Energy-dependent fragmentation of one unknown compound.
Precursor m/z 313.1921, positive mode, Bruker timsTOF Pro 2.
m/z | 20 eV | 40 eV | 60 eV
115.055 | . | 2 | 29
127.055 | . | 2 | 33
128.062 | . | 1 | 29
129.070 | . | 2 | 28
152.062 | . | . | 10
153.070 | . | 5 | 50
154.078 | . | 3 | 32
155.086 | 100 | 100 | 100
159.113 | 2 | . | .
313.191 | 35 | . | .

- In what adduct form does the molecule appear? [M+H]+
- State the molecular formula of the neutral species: C19H24N2O2
- Proposed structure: Cc1ccc2ccccc2c1CN1CCCC(O)(CC(N)=O)C1
- Any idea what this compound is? 2-{3-hydroxy-1-[(2-methylnaphthalen-1-yl)methyl]piperidin-3-yl}acetamide
